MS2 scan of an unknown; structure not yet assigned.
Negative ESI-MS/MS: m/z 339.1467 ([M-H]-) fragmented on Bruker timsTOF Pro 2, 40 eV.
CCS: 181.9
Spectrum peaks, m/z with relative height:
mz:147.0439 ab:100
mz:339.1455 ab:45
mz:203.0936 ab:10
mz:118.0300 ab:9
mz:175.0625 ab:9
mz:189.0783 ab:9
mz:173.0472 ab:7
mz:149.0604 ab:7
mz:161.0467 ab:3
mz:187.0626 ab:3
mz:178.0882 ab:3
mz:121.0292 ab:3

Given [M-H]-, one obtains M = 339.1467 + 1.0073 = 340.1540 Da.
Q: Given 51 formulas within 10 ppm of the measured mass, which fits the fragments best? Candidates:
C11H20N10OS -0.7 ppm, 100%
C18H20N4O3 +1.3 ppm, 100%
C15H21FN4O4 -2.1 ppm, 100%
Tied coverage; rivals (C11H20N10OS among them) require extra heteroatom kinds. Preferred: C18H20N4O3, +1.3 ppm, RDBE 11.
Consistent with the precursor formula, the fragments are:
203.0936 C10H11N4O-, loss of C8H8O2
189.0783 C9H9N4O-, loss of C9H10O2
175.0625 C8H7N4O-, loss of C10H12O2
173.0472 C8H5N4O-, loss of C10H14O2
161.0467 C7H5N4O-, loss of C11H14O2
149.0604 C9H9O2-, loss of C9H10N4O
147.0439 C9H7O2-, loss of C9H12N4O
Fragmentation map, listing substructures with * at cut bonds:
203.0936 *CCN(C*)Cc1cc(=O)n2nccc2[nH]1
161.0467 *N(*)Cc1cc(=O)n2nccc2[nH]1
Structure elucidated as COc1cccc(C2CN(Cc3cc(=O)n4nccc4[nH]3)CCO2)c1; its formula is C18H20N4O3.
